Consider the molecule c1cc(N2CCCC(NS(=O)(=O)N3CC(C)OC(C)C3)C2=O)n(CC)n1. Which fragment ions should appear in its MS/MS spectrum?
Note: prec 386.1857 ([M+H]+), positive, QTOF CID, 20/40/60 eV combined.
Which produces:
<mass>386.1865 271.0863 116.1077 136.0876 151.0986 243.0549 243.0911 124.0877 207.1243 163.0990 96.0561 84.0558</mass>
<height>100 83 18 16 15 11 10 10 9 8 8 7</height>
<ann>"C16H28N5O4S+" "C10H15N4O3S+" "C6H14NO+" "C7H10N3+" "C7H11N4+" "C8H11N4O3S+" "C9H15N4O2S+" "C6H10N3+" "C10H15N4O+" "C8H11N4+" "C4H6N3+" ""</ann>
